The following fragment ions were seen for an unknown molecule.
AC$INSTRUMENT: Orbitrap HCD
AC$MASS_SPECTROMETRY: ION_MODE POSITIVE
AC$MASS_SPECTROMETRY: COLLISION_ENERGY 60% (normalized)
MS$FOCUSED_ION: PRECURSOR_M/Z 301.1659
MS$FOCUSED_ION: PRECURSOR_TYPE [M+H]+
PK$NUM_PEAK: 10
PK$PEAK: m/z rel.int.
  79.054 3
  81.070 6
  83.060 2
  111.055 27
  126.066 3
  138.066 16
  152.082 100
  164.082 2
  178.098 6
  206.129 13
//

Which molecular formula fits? C16H20N4O2. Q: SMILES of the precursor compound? Cn1ccnc(N2CCCC(COc3ccncc3)C2)c1=O. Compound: 1-methyl-3-{3-[(pyridin-4-yloxy)methyl]piperidin-1-yl}-1,2-dihydropyrazin-2-one.
